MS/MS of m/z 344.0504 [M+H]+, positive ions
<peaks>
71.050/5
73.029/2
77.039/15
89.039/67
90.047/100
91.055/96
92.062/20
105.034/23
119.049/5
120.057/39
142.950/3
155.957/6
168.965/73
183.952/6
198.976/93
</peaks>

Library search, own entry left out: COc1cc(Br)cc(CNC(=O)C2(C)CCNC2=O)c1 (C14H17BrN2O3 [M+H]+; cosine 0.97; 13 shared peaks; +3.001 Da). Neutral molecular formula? C14H18BrNO4. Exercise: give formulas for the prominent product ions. 198.976 C8H8BrO+, 168.965 C7H6Br+, 120.057 C8H8O+, 105.034 C7H5O+, 92.062 C7H8+, 91.055 C7H7+, 90.047 C7H6+, 89.039 C7H5+. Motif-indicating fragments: 91.055 = benzyl/tropylium, 77.039 = phenyl. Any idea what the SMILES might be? COc1cc(Br)cc(CNC(=O)C2(OC)CCOC2)c1. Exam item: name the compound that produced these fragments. N-[(3-bromo-5-methoxyphenyl)methyl]-3-methoxyoxolane-3-carboxamide. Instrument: Bruker timsTOF Pro 2. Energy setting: 60 eV.
